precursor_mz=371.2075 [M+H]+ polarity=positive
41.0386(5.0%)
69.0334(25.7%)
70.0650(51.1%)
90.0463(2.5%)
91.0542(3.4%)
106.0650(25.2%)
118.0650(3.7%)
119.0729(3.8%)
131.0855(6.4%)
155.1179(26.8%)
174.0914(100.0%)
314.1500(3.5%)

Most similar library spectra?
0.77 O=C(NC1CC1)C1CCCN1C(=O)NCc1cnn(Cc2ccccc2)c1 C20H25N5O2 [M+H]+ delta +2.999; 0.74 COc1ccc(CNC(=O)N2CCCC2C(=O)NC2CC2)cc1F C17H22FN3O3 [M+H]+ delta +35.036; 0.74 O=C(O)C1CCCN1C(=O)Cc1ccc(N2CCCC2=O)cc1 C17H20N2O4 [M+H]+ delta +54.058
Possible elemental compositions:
C20H26N4O3 (-0.7 ppm), C11H28FN8O3P (-1.0 ppm), C16H30F3N2O2P (+1.4 ppm), C14H27N8O2P (+2.1 ppm), C19H30O7 (+2.9 ppm); 26 CHNOPSFCl formulas within 5 ppm
Give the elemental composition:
C20H26N4O3
Write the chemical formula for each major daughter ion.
174.0914 C11H12NO+, 155.1179 C8H15N2O+, 106.0650 C7H8N+, 70.0650 C4H8N+, 69.0334 C4H5O+
Which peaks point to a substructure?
91.0542 = benzyl/tropylium; 70.0650 = pyrrolinium (proline/pyrrolidine immonium)
Contained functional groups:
amide, lactam, urea, benzene ring, pyrrolidine
Assigned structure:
O=C(NC1CC1)C1CCCN1C(=O)NCc1ccc(N2CCCC2=O)cc1
Instrument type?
Orbitrap ID-X, MSn scans merged into one pseudo-MS2
Collision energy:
NCE 15/20/40/60 merged
